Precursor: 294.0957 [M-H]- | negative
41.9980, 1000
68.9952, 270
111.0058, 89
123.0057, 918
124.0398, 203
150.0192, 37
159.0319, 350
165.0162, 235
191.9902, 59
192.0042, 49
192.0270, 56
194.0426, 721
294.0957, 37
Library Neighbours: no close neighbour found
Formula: C12H16F3NO4
Diagnostic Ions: 41.9980 = cyanate
Rdbe: 4
Smiles: C1C(C(=O)C(F)(F)F)C(=O)CCN1C(=O)OC(C)(C)C
Instrument: Orbitrap ID-X
Collision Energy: NCE 45
